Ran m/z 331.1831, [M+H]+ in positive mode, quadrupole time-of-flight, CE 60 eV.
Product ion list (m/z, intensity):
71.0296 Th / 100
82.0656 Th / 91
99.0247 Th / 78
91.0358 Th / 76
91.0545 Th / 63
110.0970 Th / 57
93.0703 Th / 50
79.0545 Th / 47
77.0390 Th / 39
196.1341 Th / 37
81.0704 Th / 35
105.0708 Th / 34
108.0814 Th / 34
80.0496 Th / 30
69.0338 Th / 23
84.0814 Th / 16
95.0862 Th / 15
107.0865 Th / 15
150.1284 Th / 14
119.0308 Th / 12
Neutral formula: C16H24F2N2O3. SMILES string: C(C1CCN(C(=O)C2CC(F)(F)C2)CC1)C1OCCC1C(N)=O.
